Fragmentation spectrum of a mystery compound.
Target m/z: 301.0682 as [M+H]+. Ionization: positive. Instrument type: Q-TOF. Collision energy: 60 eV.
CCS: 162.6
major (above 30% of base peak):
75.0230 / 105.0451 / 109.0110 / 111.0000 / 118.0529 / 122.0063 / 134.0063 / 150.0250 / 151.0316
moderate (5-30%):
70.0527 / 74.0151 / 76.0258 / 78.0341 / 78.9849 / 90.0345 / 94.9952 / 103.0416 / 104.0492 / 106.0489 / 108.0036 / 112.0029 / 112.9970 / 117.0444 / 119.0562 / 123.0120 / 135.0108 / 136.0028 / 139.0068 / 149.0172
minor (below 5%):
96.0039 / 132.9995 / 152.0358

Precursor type [M+H]+; M(neutral) = 301.0682 - 1.0073 = 300.0609 Da.
Of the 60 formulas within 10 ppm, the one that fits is C12H16N2O3S2 (+2.3 ppm, RDBE 6).
How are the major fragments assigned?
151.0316 C7H7N2S+, loss of C5H10O3S
150.0250 C7H6N2S+, loss of C5H11O3S
149.0172 C7H5N2S+, loss of C5H12O3S
134.0063 C7H4NS+, loss of C5H13NO3S
132.9995 C7H3NS+, loss of C5H14NO3S
78.9849 CH3O2S+, loss of C11H14N2OS
Pieces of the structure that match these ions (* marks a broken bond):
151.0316 *Nc1nsc2ccccc12
150.0250 *Nc1nsc2ccccc12
149.0172 *Nc1nsc2ccccc12
134.0063 *c1nsc2ccccc12
What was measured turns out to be CCC(CS(=O)(=O)Nc1nsc2ccccc12)OC, i.e. C12H16N2O3S2.
